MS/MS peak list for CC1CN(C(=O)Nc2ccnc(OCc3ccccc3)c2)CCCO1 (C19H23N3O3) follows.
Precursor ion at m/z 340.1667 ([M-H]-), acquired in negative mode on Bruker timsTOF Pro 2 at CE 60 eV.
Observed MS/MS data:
81.022 7 C4H3NO-
82.066 20 C5H8N-
84.082 47 C5H10N-
107.024 4 C5H3N2O-
108.033 100 C5H4N2O-
135.020 77 C6H3N2O2-
169.076 7 C11H9N2-
248.104 4 C12H14N3O3-
